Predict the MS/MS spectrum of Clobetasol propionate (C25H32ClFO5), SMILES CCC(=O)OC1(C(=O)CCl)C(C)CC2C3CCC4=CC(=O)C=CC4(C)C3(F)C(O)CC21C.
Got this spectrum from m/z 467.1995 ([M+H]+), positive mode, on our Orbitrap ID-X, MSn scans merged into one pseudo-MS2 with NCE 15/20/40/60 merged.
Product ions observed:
major [above 30% of base peak]: 263.1434,279.1749,147.0805 [C10H11O+],355.1470 [C19H25ClFO3+],278.1670,121.0647 [C8H9O+],171.0806 [C12H11O+]. moderate [5-30%]: 159.0806 [C11H11O+].
